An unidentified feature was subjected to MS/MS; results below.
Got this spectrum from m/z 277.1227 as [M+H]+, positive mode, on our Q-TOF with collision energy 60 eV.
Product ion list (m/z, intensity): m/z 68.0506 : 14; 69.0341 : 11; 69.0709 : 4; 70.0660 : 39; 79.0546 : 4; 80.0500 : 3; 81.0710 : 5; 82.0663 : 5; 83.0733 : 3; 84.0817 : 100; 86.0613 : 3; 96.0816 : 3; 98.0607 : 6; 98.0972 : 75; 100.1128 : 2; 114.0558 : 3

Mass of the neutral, [M+H]+ basis: 277.1227 - 1.0073 = 276.1154 Da
24 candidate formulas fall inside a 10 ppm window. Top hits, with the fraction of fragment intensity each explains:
C10H18FN4O2P +1.0 ppm, 100%
C9H14F2N6O2 +2.9 ppm, 100%
C11H20N2O4S +3.8 ppm, 100%
The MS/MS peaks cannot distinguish C11H20N2O4S from C9H14F2N6O2. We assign C11H20N2O4S (+3.8 ppm error, RDBE 3).
Formulas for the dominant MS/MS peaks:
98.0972 C6H12N+, loss of C5H9NO4S
98.0607 C5H8NO+, loss of C6H13NO3S
84.0817 C5H10N+, loss of C6H11NO4S; tetrahydropyridinium (piperidine type)
81.0710 C6H9+, loss of C5H12N2O4S
70.0660 C4H8N+, loss of C7H13NO4S; pyrrolinium (proline/pyrrolidine immonium)
69.0341 C4H5O+, loss of C7H16N2O3S
68.0506 C4H6N+, loss of C7H15NO4S
Portions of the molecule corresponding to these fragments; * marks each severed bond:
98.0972 *N1CCCC(C)C1
98.0607 *C(=O)C1CCN(*)C1
84.0817 *C1CCCN(*)C1
81.0710 *CCCC(C)C*
ID: O=S(=O)(N1CCCC(C)C1)N1CCC(C(=O)O)C1  FORMULA: C11H20N2O4S
